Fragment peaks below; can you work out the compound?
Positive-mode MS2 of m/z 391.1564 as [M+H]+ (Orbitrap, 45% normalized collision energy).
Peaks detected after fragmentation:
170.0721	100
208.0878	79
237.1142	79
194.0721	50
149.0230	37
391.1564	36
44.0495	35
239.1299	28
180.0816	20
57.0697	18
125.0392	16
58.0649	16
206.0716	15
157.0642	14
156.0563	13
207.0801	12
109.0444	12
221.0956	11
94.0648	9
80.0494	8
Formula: C19H20F2N4O3
Smiles: Cc1nc(N2CC3CN(C(=O)COc4ccccc4F)CC3C2)[nH]c(=O)c1F
